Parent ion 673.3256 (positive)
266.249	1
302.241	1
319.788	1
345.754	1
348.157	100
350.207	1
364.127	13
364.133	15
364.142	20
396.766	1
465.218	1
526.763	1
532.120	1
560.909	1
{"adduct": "[2M+Na]+", "formula": "C20H23NO3", "instrument": "Bruker timsTOF Pro 2", "collision_energy": "stepped 20/40/60 eV", "ccs": "235.9"}
